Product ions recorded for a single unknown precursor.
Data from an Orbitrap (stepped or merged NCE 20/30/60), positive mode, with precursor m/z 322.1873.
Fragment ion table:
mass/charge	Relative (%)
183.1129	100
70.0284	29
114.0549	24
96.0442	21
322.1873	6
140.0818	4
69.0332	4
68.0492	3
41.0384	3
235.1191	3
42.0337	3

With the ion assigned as [M+H]+, the free molecule has mass 322.1873 - 1.0073 = 321.1800.
Mass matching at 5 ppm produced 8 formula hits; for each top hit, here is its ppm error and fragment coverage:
C15H23N5O3 -0.2 ppm, 100%
C10H24ClN9O +2.5 ppm, 36%
C9H24N9O2P +3.0 ppm, 100%
C12H24FN5O4 -3.8 ppm, 99%
Coverage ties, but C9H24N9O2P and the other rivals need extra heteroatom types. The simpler C15H23N5O3 is right (-0.2 ppm; RDBE 7).
Fragment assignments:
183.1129 C9H15N2O2+, loss of C6H9N3O
140.0818 C6H10N3O+, loss of C9H14N2O2
114.0549 C5H8NO2+, loss of C10H16N4O
96.0442 C5H6NO+, loss of C10H18N4O2
70.0284 C3H4NO+, loss of C12H20N4O2
69.0332 C4H5O+, loss of C11H19N5O2
68.0492 C4H6N+, loss of C11H18N4O3
The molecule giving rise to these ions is CN(C)c1ccc(OC2CCN(C(=O)N3CCOCC3)C2)nn1 (C15H23N5O3).
